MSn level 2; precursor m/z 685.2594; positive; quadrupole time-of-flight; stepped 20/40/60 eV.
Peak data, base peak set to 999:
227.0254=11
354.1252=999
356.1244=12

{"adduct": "[2M+Na]+", "formula": "C17H21N3O2S", "smiles": "Cc1ccccc1-c1noc(CSCC(=O)N2CCCCC2)n1"}
